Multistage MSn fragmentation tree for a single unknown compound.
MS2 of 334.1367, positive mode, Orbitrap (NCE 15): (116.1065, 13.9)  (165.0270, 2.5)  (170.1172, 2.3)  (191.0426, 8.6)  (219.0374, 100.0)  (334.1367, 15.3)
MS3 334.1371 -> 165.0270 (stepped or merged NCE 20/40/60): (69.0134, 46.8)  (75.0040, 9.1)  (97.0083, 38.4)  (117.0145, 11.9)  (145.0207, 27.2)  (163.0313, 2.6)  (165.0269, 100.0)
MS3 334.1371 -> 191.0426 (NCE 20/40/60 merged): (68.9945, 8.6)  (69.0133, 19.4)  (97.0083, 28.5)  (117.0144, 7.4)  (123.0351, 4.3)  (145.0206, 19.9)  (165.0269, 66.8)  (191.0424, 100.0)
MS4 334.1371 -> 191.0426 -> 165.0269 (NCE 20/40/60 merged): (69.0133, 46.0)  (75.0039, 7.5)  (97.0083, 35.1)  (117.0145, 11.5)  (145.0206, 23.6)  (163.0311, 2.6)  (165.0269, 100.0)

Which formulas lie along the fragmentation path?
C14H19F3N3O3+ -(C9H15NO2)-> C5H4F3N2O+
C14H19F3N3O3+ -(C7H13NO2)-> C7H6F3N2O+ -(C2H2)-> C5H4F3N2O+
ADDUCT: [M+H]+
FORMULA: C14H18F3N3O3
SMILES: CC(C(=O)NCC1CCOCC1)n1nc(C(F)(F)F)ccc1=O
